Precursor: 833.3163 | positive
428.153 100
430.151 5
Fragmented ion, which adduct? [2M+Na]+. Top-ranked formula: C22H23N5OS. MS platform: Bruker timsTOF Pro 2. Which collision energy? 20 eV. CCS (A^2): 290.8.
